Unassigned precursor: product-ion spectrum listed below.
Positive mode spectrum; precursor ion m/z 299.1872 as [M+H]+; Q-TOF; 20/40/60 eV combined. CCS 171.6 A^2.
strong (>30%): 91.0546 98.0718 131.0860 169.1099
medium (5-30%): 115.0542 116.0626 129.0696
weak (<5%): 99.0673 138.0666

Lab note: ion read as [M+H]+, so M = 299.1872 - 1.0073 = 298.1799 Da.
Filtering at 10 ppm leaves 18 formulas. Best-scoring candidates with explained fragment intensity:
C17H22N4O +1.9 ppm, 100%
C14H23FN4O2 -1.9 ppm, 96%
C15H27N2O2P -3.7 ppm, 96%
C14H26N4OS -9.4 ppm, 96%
Final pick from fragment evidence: C17H22N4O, at +1.9 ppm, RDBE 9.
The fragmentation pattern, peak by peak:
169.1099 C7H13N4O+, loss of C10H10
131.0860 C10H11+, loss of C7H12N4O
116.0626 C9H8+, loss of C8H15N4O
98.0718 C4H8N3+, loss of C13H15NO
91.0546 C7H7+, loss of C10H16N4O; benzyl/tropylium
Note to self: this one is CNCC(=O)Nc1c(C)cnn1C1CCCc2ccccc21, C17H22N4O.
